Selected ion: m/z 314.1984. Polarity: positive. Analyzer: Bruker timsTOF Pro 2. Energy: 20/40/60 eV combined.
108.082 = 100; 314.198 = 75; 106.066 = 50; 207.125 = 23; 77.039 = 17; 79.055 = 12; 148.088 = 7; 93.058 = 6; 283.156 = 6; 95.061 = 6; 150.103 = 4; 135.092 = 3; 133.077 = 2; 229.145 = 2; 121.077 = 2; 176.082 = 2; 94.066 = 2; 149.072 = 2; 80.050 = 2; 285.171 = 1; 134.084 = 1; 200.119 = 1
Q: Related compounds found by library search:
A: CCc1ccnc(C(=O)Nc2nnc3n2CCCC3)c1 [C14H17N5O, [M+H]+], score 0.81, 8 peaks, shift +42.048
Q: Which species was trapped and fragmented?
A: [M+H]+
Q: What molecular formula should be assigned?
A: C17H23N5O
Q: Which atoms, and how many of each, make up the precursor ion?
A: C17H24N5O+
Q: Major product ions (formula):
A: 207.125 C10H15N4O+, 148.088 C8H10N3+, 108.082 C7H10N+, 106.066 C7H8N+, 77.039 C6H5+
Q: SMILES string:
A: c1ncc(CN2CC(C(=O)NC)C(c3cnn(C)c3)C2)cc1C
